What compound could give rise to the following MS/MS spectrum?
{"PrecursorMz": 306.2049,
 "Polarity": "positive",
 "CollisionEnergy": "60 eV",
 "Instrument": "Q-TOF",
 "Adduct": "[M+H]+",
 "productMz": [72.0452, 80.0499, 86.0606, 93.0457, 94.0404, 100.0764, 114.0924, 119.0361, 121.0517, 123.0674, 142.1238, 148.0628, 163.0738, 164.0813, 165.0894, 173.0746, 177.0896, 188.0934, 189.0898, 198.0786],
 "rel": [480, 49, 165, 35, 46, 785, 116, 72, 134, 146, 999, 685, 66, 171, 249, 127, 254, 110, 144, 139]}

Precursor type [M+H]+; M(neutral) = 306.2049 - 1.0073 = 305.1976 Da.
There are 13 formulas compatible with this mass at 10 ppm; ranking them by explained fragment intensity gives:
C14H23N7O +4.0 ppm, 95%
C12H28N5O2P -1.4 ppm, 91%
C11H24FN7O2 +0.2 ppm, 88%
C13H28ClN5O -2.0 ppm, 83%
Assigned: C14H23N7O; ppm error +4.0; rings + double bonds 7.
With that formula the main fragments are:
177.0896 C7H9N6+, loss of C7H15NO
148.0628 C6H6N5+, loss of C8H18N2O
142.1238 C8H16NO+, loss of C6H8N6
100.0764 C5H10NO+, loss of C9H14N6
72.0452 C3H6NO+, loss of C11H18N6
The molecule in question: 4-({4-amino-1-methyl-1H-pyrazolo[3,4-d]pyrimidin-6-yl}amino)-N,N-diethylbutanamide (C14H23N7O), SMILES CCN(CC)C(=O)CCCNc1nc(N)c2cnn(C)c2n1.
